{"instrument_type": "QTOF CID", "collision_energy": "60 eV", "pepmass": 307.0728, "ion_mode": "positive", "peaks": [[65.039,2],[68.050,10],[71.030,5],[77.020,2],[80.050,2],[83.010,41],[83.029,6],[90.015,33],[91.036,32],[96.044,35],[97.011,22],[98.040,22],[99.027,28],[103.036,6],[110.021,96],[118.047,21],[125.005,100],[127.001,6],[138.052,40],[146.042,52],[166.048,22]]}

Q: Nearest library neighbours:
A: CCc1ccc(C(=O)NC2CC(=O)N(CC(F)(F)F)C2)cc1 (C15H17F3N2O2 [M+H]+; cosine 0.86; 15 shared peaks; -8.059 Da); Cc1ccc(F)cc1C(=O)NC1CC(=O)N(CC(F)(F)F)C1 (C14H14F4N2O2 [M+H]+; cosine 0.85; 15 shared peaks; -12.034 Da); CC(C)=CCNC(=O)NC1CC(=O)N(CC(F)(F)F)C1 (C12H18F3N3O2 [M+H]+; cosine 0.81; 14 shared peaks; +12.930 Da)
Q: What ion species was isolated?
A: [M+H]+
Q: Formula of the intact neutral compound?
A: C12H13F3N2O2S
Q: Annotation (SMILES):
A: Cc1ccc(C(=O)NC2CC(=O)N(CC(F)(F)F)C2)s1
